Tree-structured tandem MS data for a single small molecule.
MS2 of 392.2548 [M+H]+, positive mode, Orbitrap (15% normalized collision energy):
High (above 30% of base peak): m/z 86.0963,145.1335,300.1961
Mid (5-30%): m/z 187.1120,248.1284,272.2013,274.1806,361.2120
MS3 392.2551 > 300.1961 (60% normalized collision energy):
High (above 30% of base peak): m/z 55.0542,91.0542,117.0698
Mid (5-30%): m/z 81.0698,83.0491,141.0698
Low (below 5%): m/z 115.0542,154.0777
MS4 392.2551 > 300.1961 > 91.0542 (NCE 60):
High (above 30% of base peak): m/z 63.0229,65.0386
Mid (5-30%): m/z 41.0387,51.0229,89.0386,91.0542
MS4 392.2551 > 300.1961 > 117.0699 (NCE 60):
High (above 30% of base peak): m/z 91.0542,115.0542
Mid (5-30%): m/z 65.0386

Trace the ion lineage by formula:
C21H34N3O4+ -(C2H8N2O2)-> C19H26NO2+ -(C12H19NO2)-> C7H7+
C21H34N3O4+ -(C2H8N2O2)-> C19H26NO2+ -(C10H17NO2)-> C9H9+
- Formula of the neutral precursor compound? C21H33N3O4
- Class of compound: Peptidomimetics / Hybrid peptides
- Molecular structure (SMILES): CNC(=O)C(NC(=O)C(CCCc1ccccc1)C(C)N(O)C=O)C(C)(C)C
